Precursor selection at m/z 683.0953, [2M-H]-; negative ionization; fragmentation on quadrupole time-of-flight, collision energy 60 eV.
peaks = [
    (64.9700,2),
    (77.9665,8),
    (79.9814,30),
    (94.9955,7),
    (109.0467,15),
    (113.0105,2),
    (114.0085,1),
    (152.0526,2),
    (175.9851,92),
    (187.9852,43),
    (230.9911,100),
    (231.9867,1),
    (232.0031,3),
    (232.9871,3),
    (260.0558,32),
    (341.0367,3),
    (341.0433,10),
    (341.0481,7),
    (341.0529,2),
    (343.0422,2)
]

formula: C14H15FN2O3S2
fragments: 341.0433 C14H14FN2O3S2-; 79.9814 H2NO2S-; 77.9665 NO2S-
smiles: NS(=O)(=O)c1ccc(CCNC(=O)Cc2cccc(F)c2)s1
